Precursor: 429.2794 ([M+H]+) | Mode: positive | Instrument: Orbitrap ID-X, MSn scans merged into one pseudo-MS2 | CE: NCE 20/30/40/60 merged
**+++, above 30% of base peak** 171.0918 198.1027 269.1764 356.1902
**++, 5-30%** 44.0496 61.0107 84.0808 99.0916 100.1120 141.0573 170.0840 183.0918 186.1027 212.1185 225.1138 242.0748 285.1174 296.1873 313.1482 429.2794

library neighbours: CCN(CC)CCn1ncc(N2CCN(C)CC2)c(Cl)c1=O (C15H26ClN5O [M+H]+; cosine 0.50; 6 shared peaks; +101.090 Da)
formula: C23H36N6S
fragments: 356.1902 C19H26N5S+, 269.1764 C16H21N4+, 171.0918 C11H11N2+
name: D-I03
smiles: CCN(CC)CCNC(=S)Nc1ccc2nc(N3CCN(CC)CC3)cc(C)c2c1
